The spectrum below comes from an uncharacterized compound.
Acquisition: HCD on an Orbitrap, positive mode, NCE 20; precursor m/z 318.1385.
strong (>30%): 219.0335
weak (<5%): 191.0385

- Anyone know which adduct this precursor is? [M+H]+
- Formula: C15H19N5OS
- Structural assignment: c1cc(-n2cccn2)nnc1SCC(=O)NC1CCCCC1
